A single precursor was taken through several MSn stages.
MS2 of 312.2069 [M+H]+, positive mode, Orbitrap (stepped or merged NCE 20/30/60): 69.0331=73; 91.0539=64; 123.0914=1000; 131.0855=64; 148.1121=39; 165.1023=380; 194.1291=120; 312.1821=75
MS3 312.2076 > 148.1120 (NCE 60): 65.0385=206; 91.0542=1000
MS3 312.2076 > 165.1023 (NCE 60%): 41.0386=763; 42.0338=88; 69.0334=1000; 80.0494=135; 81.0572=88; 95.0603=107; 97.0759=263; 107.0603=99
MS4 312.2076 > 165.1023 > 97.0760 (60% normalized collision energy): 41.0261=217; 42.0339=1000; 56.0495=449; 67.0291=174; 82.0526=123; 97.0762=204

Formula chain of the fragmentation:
C19H26N3O+ -(C9H12N2O)-> C10H14N+
C19H26N3O+ -(C10H13N)-> C9H13N2O+ -(C4H4O)-> C5H9N2+
Formula: C19H25N3O
Smiles: Cc1n[nH]c(C)c1C(C)CC(=O)N1CC(C)C1c1ccccc1
